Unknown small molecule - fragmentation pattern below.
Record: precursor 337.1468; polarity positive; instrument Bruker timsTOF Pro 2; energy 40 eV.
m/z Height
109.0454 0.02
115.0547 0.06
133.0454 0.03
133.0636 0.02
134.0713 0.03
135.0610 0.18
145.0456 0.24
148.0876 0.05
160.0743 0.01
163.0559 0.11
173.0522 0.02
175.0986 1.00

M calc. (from [M+H]+): 337.1468 - 1.0073 = 336.1395 Da
formula_candidates=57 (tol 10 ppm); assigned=C19H17FN4O; error=+2.6 ppm; rdbe=13
Sub-formulas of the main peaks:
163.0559 C10H8FO+, loss of C9H10N4
145.0456 C10H6F+, loss of C9H12N4O
135.0610 C9H8F+, loss of C10H10N4O
115.0547 C9H7+, loss of C10H11FN4O
Pretty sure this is Cn1cnnc1-c1ccccc1NC(=O)C1CC1c1cccc(F)c1 - formula checks out as C19H17FN4O.
